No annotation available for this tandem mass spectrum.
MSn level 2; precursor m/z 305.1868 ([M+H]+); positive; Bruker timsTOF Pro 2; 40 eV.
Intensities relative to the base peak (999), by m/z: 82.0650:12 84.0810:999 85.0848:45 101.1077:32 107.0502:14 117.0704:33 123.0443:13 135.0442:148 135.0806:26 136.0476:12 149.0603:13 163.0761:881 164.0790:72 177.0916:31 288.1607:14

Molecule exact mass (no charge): 304.1787. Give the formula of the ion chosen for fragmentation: C17H25N2O3+. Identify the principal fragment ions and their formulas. 163.0761 C10H11O2+; 135.0442 C8H7O2+; 117.0704 C9H9+; 101.1077 C5H13N2+; 84.0810 C5H10N+. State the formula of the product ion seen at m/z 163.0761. C10H11O2+. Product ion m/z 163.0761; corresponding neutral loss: C7H14N2O. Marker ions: 84.0810 = tetrahydropyridinium (piperidine type). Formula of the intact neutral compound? C17H24N2O3. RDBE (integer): 7. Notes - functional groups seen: amide; primary amine; benzene ring; piperidine. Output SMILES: NC1CCCN(C(=O)CCc2ccc3c(c2)OCCCO3)C1.
